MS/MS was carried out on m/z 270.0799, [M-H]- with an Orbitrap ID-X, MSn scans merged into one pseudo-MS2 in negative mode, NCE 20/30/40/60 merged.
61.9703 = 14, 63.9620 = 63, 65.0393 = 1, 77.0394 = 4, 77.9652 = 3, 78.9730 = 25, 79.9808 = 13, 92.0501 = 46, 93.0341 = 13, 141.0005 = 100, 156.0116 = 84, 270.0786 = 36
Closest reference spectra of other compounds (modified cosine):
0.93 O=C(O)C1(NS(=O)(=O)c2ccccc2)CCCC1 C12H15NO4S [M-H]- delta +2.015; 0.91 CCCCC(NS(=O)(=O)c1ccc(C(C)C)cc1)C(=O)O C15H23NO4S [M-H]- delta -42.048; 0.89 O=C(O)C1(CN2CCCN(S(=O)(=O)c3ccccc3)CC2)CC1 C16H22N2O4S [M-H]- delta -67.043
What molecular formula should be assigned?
C12H17NO4S
Precursor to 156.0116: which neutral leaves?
C6H10O2
What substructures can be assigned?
carboxylic acid, sulfonamide, benzene ring
Inferred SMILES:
CC(C)CC(NS(=O)(=O)c1ccccc1)C(=O)O
